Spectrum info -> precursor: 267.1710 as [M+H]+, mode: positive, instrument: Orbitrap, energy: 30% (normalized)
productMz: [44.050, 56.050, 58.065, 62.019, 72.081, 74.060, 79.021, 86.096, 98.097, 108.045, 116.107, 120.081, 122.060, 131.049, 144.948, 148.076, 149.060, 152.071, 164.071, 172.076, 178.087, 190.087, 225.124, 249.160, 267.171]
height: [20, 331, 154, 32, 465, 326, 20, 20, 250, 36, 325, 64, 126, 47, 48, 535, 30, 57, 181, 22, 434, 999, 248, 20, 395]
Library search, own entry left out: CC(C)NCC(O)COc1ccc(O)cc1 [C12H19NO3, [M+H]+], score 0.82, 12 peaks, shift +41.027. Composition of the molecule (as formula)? C14H22N2O3. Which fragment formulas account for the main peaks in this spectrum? 190.087 C11H12NO2+; 148.076 C9H10NO+; 72.081 C4H10N+. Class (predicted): Anilides. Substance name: practolol. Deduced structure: c1cc(NC(C)=O)ccc1OCC(O)CNC(C)C.
